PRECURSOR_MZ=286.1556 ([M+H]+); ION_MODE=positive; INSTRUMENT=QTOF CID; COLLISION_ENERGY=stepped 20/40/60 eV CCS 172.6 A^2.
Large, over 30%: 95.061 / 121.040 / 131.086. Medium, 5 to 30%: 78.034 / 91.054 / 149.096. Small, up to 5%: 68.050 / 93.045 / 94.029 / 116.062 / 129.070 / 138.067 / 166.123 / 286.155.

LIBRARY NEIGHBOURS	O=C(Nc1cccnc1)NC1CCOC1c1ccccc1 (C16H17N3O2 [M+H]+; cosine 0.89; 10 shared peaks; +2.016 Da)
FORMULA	C16H19N3O2
FRAGMENTS	166.123 C10H16NO+, 149.096 C10H13O+, 131.086 C10H11+, 121.040 C6H5N2O+, 95.061 C5H7N2+, 91.054 C7H7+, 78.034 C5H4N+, 68.050 C4H6N+
DIAGNOSTIC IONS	91.054 = benzyl/tropylium
SMILES	O=C(Nc1cccnc1)NC(CCCO)c1ccccc1
